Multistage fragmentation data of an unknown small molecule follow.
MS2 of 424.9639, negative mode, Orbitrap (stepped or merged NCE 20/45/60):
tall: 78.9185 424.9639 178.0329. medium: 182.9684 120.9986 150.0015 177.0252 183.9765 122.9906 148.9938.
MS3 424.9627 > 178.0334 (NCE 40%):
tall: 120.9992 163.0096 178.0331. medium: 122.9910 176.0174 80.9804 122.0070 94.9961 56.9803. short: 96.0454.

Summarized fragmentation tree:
C16H14BrN2O3S2- -(C7H6BrNO2S)-> C9H8NOS-
- Which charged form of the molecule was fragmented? [M-H]-
- what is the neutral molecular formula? C16H15BrN2O3S2
- Proposed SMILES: CCc1cc(-c2csc(S(=O)(=O)Nc3ccc(C)cc3Br)c2)on1
- Exam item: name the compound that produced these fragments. N-(2-bromo-4-methylphenyl)-4-(3-ethyl-1,2-oxazol-5-yl)thiophene-2-sulfonamide
